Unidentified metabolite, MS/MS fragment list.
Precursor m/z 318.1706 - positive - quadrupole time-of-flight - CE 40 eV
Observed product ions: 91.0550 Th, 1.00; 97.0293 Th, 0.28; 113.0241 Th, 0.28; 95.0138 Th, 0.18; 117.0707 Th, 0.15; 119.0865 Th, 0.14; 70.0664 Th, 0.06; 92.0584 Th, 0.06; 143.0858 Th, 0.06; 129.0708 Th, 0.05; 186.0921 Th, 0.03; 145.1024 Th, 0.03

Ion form [M+H]+; neutral M computed as 318.1706 - 1.0073 = 317.1633.
26 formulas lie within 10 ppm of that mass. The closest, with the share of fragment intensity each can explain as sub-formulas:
C18H23NO4 +1.9 ppm, 98%
C13H24ClN5O2 +4.6 ppm, 86%
C12H24N5O3P +5.2 ppm, 94%
C11H20FN7O3 +6.8 ppm, 95%
Fragment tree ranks C18H23NO4 first (+1.9 ppm, RDBE 8).
How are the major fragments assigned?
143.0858 C11H11+, loss of C7H13NO4
129.0708 C10H9+, loss of C8H15NO4
119.0865 C9H11+, loss of C9H13NO4
117.0707 C9H9+, loss of C9H15NO4
113.0241 C5H5O3+, loss of C13H19NO
97.0293 C5H5O2+, loss of C13H19NO2
95.0138 C5H3O2+, loss of C13H21NO2
91.0550 C7H7+, loss of C11H17NO4; benzyl/tropylium
70.0664 C4H8N+, loss of C14H16O4; pyrrolinium (proline/pyrrolidine immonium)
Spectrum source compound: C(COC1CCN(C(=O)C2(C(=O)O)CC2)C1)Cc1ccccc1, C18H23NO4.
